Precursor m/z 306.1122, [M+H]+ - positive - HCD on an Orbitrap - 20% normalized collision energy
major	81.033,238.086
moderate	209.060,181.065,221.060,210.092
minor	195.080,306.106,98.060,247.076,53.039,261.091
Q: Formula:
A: C19H15NO3
Q: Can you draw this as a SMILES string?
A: O=C(Cc1coc2ccc3ccccc3c12)NCc1ccco1
